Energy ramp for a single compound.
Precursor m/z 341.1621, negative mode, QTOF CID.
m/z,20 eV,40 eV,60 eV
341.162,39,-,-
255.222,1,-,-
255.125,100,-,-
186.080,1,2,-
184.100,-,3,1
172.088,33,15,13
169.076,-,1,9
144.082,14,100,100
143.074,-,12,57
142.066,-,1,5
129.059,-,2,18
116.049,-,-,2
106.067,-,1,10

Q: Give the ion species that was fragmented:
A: [M-H]-
Q: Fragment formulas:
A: 255.125 C14H15N4O-, 172.088 C10H10N3-, 106.067 C7H8N-
Q: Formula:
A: C18H22N4O3
Q: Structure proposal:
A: Cc1ccc(-n2nnc(C(=O)N(CC(C)C(=O)O)C3CC3)c2C)cc1
